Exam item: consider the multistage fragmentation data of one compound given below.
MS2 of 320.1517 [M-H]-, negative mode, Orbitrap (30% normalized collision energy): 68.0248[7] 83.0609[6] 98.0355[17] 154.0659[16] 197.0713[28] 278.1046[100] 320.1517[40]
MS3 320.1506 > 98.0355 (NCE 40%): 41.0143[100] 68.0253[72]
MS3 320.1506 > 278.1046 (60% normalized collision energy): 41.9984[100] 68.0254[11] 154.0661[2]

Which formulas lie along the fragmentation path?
C18H18N5O- -(C3H6)-> C15H12N5O-
So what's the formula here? C18H19N5O
Structure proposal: CC(C)n1ncnc1CNC(=O)c1cncc(-c2ccccc2)c1
